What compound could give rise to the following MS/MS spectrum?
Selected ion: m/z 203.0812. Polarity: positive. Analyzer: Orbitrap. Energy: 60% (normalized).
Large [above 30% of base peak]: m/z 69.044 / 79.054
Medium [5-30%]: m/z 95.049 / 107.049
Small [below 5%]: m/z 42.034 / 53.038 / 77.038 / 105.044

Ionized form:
[M+H]+
MolecularFormula:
C11H10N2O2
Tentative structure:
O=C(O)C(c1ccccc1)n1cccn1
Putative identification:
2-phenyl-2-(1H-pyrazol-1-yl)acetic acid
